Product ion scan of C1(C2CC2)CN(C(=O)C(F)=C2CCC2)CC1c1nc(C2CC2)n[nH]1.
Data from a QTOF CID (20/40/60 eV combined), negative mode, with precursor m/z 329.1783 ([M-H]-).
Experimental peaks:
121.0649 4
134.0725 4
172.0881 4
174.1039 25
186.0913 3
186.1037 2
188.1195 9
215.1304 20
217.1463 57
281.1720 4
309.1723 24
329.1793 100
CCS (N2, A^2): 187.1
